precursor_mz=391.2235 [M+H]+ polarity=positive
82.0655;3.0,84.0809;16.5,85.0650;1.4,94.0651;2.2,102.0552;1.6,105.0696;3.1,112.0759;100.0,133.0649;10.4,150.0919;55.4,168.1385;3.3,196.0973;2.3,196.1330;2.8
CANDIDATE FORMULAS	C21H30N2O5 (+1.9 ppm), C19H32F2N2O2S (+2.5 ppm), C20H31N4O2P (-5.7 ppm), C16H28F2N6O3 (-7.4 ppm); 63 CHNOPSFCl formulas within 10 ppm
FORMULA	C21H30N2O5
PRECURSOR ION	C21H31N2O5+
SMILES	CC(C)(C)C(=O)N1CCC(C(=O)NC(C)(COc2ccccc2)C(=O)O)CC1
INSTRUMENT	Bruker timsTOF Pro 2
COLLISION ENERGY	40 eV
CCS	191.3
